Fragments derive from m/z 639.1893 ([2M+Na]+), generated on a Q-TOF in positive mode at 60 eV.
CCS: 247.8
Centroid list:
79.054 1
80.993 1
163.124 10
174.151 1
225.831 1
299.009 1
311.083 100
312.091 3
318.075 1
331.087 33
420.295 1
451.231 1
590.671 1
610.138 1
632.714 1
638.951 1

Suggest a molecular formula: C15H17FN2O2S. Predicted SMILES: Cc1nc(-c2cc(C(=O)N3CCCC(C)(F)C3)co2)cs1. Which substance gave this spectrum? 3-fluoro-3-methyl-1-[5-(2-methyl-1,3-thiazol-4-yl)furan-3-carbonyl]piperidine.
